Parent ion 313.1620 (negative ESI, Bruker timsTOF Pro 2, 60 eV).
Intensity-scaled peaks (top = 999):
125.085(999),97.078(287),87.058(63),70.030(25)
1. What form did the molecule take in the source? [M+HCOO]-
2. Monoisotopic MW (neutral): 268.1648
3. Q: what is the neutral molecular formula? C11H20N6O2
4. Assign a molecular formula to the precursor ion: C12H21N6O4-
5. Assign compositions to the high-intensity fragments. 125.085 C5H9N4-; 97.078 C5H9N2-; 87.058 C3H7N2O-
6. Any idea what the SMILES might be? CC(NC(=O)C(C)n1nnnc1C(C)(C)C)C(N)=O
